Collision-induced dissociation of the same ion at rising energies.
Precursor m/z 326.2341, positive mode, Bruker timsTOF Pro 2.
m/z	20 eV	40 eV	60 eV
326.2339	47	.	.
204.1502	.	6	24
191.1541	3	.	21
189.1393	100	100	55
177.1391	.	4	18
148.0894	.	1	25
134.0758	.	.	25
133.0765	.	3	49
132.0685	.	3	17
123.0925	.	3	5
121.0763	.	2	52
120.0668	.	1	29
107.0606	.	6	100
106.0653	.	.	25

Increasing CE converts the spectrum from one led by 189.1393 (C12H17N2+) to one led by 107.0606 (C6H7N2+).
1. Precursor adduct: [M+H]+
2. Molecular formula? C19H27N5
3. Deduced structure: Cc1nccnc1C(C)NCc1ccc(N2CCCCCC2)nc1
